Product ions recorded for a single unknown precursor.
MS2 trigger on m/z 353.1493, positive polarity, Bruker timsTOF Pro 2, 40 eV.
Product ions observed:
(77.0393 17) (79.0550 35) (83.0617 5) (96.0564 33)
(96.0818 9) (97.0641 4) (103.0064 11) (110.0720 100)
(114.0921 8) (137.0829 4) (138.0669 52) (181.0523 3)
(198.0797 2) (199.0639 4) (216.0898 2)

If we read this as [M+H]+, the neutral should be 353.1493 - 1.0073 = 352.1420 Da.
At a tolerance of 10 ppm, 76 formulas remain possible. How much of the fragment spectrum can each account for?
C20H20N2O4 -0.8 ppm, 100%
C12H24N4O6S +1.0 ppm, 100%
C15H21ClN6O2 +1.6 ppm, 100%
C14H21N6O3P +2.1 ppm, 100%
C13H20N8O2S -2.8 ppm, 100%
Fragment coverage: C15H21ClN6O2 equals C20H20N2O4. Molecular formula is C15H21ClN6O2 (+1.6 ppm, RDBE 8).
Working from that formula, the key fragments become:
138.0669 C6H8N3O+, loss of C9H14ClN3O
114.0921 C6H12NO+, loss of C9H10ClN5O
110.0720 C5H8N3+, loss of C10H14ClN3O2
103.0064 C3H4ClN2+, loss of C12H18N4O2
96.0818 C6H10N+, loss of C9H12ClN5O2
96.0564 C4H6N3+, loss of C11H16ClN3O2
83.0617 C4H7N2+, loss of C11H15ClN4O2
79.0550 C6H7+, loss of C9H15ClN6O2
77.0393 C6H5+, loss of C9H17ClN6O2
Fragment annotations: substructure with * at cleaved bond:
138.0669 *C(=O)CCc1cnn(C)n1
114.0921 *CC1CC(O)C(N*)C1
110.0720 *CCc1cnn(C)n1
103.0064 *n1cc(Cl)cn1
Candidate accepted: Cn1ncc(CCC(=O)NC2CC(Cn3cc(Cl)cn3)CC2O)n1, C15H21ClN6O2.
